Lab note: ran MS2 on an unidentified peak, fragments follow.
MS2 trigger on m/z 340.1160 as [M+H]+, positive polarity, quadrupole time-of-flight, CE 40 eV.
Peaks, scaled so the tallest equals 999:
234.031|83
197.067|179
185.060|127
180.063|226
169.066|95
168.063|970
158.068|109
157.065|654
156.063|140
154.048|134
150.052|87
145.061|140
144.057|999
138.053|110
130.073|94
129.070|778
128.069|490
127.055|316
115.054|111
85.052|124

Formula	C17H16F3NO3
Smiles	O=C(COc1ccc2ccccc2c1)N1CCC(O)(C(F)(F)F)C1
